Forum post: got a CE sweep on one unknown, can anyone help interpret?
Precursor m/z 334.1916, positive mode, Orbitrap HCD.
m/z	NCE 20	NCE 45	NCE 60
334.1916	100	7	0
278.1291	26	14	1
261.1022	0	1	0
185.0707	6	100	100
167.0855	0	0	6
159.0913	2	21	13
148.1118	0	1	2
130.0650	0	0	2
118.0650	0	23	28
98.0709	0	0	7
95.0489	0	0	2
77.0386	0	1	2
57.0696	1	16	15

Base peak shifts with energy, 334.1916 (C21H24N3O+) first, then 185.0707 (C11H9N2O+) at the top of the ramp.
Q: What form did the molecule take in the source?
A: [M+H]+
Q: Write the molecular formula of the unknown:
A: C21H23N3O
Q: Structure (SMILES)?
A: Cc1c(C(=O)Nc2ccc(C(C)(C)C)cc2)cnn1-c1ccccc1
